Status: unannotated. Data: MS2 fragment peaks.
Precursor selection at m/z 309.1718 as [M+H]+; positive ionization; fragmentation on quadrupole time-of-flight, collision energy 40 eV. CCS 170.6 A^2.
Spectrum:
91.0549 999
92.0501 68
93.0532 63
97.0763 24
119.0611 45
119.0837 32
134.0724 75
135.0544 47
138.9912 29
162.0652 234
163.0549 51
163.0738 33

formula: C18H20N4O
smiles: CCC(NCc1nc(-c2cc(C)ccn2)no1)c1ccccc1
